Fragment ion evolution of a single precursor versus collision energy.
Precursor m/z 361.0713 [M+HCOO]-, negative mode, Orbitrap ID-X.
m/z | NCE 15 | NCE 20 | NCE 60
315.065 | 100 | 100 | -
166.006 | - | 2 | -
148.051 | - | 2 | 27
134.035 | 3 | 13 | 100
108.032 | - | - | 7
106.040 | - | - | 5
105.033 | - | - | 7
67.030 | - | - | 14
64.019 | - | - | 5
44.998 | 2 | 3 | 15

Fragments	315.065 C15H12ClN4O2-
Formula	C15H13ClN4O2
Smiles	n1ccc2c(=O)n(CC(=O)NCc3ccc(Cl)cc3)ccn12
